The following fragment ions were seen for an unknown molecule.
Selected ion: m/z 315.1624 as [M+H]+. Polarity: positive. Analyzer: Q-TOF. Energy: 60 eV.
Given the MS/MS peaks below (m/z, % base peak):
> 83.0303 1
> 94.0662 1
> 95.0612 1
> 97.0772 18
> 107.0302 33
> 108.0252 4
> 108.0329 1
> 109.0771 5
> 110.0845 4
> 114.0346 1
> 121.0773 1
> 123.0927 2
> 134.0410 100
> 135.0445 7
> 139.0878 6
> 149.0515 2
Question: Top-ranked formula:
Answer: C17H19FN4O
Question: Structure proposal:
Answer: Cc1n[nH]c(C)c1C1COCCN1Cc1ccc(C#N)cc1F
